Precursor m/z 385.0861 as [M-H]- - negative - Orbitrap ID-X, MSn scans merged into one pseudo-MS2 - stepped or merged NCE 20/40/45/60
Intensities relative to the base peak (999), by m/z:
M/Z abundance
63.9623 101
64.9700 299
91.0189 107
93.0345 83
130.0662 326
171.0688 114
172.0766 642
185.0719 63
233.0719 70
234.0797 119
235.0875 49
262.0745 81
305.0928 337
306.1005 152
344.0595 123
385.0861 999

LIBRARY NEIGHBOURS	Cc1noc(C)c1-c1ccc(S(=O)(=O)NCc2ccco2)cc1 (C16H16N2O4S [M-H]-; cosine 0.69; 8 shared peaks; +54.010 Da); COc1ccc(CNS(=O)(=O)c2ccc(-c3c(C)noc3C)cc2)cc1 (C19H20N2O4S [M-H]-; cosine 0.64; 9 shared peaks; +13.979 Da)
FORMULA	C19H18N2O5S
FRAGMENTS	172.0766 C11H10NO-, 130.0662 C9H8N-, 64.9700 HO2S-
SMILES	c1cc2c(cc1CNS(=O)(=O)c1ccc(-c3c(C)noc3C)cc1)OCO2
NAME	N-[(2H-1,3-BENZODIOXOL-5-YL)METHYL]-4-(3,5-DIMETHYL-1,2-OXAZOL-4-YL)BENZENE-1-SULFONAMIDE
